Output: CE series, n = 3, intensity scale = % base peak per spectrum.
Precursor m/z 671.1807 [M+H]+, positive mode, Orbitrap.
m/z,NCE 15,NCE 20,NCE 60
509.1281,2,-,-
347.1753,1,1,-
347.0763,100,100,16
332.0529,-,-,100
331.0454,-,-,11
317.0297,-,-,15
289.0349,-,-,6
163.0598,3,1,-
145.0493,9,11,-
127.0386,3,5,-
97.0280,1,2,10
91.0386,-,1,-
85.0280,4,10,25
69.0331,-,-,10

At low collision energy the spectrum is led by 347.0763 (C17H15O8+); at high energy, 332.0529 (C16H12O8+) takes over.
Top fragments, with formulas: 347.0763 C17H15O8+, 332.0529 C16H12O8+, 331.0454 C16H11O8+, 317.0297 C15H9O8+, 145.0493 C6H9O4+, 97.0280 C5H5O2+, 85.0280 C4H5O2+, 69.0331 C4H5O+. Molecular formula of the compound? C29H34O18. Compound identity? Spinacetin 3-gentiobioside. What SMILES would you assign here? COc1cc(-c2oc3cc(O)c(OC)c(O)c3c(=O)c2OC2OC(COC3OC(CO)C(O)C(O)C3O)C(O)C(O)C2O)ccc1O. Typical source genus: Spinacia.
